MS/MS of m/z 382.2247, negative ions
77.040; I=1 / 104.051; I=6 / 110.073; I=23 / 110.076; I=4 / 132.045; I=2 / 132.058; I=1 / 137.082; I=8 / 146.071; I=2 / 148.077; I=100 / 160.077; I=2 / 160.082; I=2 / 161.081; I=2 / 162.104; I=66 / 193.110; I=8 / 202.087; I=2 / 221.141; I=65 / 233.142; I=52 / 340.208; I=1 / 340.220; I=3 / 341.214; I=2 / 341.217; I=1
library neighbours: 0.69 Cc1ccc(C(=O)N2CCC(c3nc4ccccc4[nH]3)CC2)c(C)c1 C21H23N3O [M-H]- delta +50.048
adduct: [M-H]-
neutral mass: 383.2321
candidate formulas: C21H29N5O2 (-0.4 ppm), C12H31FN9O2P (-0.7 ppm), C15H31F2N5O4 (-6.4 ppm), C13H30FN7O5 (+7.1 ppm), C16H35ClFN5S (+8.9 ppm); 35 CHNOPSFCl formulas within 10 ppm
formula: C21H29N5O2
fragments: 233.142 C12H17N4O-, 221.141 C11H17N4O-, 193.110 C9H13N4O-, 162.104 C9H12N3-, 148.077 C9H10NO-, 137.082 C6H9N4-, 110.073 C5H8N3-, 104.051 C7H6N-
smiles: CC(=O)N(CCC(=O)NC1CCCn2nc(C(C)C)nc21)Cc1ccccc1
name: 3-(N-benzylacetamido)-N-[2-(propan-2-yl)-5H,6H,7H,8H-[1,2,4]triazolo[1,5-a]pyridin-8-yl]propanamide
instrument: Bruker timsTOF Pro 2
collision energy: 40 eV
ccs: 201.0
